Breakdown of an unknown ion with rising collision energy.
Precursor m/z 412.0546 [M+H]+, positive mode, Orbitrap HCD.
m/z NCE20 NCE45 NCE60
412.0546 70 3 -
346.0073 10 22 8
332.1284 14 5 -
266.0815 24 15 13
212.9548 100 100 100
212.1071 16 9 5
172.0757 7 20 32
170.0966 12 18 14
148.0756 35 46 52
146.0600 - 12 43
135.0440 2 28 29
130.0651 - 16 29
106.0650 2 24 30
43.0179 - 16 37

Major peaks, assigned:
346.0073 C16H13BrNO3+; 332.1284 C21H18NO3+; 266.0815 C16H12NO3+; 212.9548 C8H6BrO2+; 212.1071 C14H14NO+; 172.0757 C11H10NO+; 170.0966 C12H12N+; 148.0756 C9H10NO+
Give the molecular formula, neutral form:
C21H18BrNO3
Give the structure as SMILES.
CC(=O)c1ccc2c(c1)C1C=CCC1C(c1cc3c(cc1Br)OCO3)N2
Name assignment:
GPR30 Agonist, G-1
